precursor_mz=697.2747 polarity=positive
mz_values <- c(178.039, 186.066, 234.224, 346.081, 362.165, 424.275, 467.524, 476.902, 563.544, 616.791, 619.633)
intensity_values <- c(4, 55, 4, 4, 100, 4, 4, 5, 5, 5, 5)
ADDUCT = [2M+Na]+
NEUTRAL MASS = 337.1426
FORMULA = C19H19N3O3
SMILES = N(C(=O)c1cccc2c1ccn2C)c1ccc(CNC(=O)OC)cc1
INSTRUMENT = Bruker timsTOF Pro 2
COLLISION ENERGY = stepped 20/40/60 eV
CCS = 264.1
